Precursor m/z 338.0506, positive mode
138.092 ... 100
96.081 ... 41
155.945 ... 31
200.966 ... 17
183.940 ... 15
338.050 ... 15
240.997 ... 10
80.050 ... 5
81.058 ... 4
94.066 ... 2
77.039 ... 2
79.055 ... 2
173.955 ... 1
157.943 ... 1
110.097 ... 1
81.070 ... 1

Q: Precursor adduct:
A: [M+H]+
Q: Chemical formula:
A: C14H16BrN3O2
Q: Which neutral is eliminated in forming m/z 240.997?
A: C5H7NO
Q: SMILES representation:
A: Cc1noc(C)c1C(C)(C)NC(=O)c1ccc(Br)cn1
Q: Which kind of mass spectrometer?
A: Bruker timsTOF Pro 2
Q: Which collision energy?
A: stepped 20/40/60 eV
Q: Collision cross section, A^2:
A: 255.1
